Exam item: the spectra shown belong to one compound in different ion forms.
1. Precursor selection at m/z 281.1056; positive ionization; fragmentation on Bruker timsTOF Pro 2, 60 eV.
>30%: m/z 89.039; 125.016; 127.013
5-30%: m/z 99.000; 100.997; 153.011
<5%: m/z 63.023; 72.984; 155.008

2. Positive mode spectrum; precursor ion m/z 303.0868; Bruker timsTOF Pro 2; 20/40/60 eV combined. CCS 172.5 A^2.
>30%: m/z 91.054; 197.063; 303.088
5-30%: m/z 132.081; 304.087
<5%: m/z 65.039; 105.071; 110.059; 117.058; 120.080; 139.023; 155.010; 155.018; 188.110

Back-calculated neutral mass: 280.0983 from 281.1056 as [M+H]+, 280.0976 from 303.0868 as [M+Na]+.
formula: C14H17ClN2O2
fragments: from the [M+Na]+ precursor, 132.081 C9H10N+; 110.059 C6H8NO+; 91.054 C7H7+
smiles: Cc1c(Cl)cccc1C(=O)NCC1CCCC(=O)N1
